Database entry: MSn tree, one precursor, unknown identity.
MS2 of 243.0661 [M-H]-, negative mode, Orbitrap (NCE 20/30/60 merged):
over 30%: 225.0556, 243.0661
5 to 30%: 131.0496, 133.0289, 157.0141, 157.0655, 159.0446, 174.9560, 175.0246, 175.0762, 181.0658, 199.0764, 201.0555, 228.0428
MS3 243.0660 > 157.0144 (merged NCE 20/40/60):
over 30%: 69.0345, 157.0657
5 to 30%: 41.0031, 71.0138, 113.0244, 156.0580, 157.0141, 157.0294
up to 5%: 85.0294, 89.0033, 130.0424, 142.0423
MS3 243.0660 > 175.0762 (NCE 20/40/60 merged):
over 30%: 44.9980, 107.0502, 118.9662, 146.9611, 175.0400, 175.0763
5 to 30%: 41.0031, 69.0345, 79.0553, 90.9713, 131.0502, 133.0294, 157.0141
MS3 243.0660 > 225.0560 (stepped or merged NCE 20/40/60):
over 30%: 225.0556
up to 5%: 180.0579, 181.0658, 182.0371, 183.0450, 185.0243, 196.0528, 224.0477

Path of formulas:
C14H11O4- -(H2O)-> C14H9O3-
Proposed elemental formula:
C14H12O4
Which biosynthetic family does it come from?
Shikimates and Phenylpropanoids; Stilbenoids; Monomeric stilbenes
Write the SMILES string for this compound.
Oc1cc(O)cc(C=Cc2c(O)cccc2O)c1
Title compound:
Gnetol
